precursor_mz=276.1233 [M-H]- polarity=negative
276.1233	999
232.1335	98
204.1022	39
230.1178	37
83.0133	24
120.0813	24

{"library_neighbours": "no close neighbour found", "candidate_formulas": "C10H20ClN5O2 (+0.1 ppm), C16H20FNS (+1.9 ppm), C13H21F2NOS (-2.2 ppm), C15H19NO4 (-3.0 ppm), C6H18F3N7S (+3.3 ppm); 8 CHNOPSFCl formulas within 5 ppm", "formula": "C15H19NO4", "smiles": "CCOC1CC1C(=O)Nc1ccc(CCC(=O)O)cc1", "instrument": "Orbitrap ID-X", "collision_energy": "NCE 20%"}
